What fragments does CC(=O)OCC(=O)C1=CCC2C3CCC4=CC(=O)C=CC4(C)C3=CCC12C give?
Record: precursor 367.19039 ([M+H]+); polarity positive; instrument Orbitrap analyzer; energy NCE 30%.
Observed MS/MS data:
{"mz": [121.06478, 133.06480, 139.07532, 147.08050, 151.07544, 171.08066, 173.09631, 187.11194], "rel": [8, 10, 8, 60, 60, 13, 100, 13], "ann": ["C8H9O+", "C9H9O+", "C8H11O2+", "C10H11O+", "C9H11O2+", "C12H11O+", "C12H13O+", "C13H15O+"]}
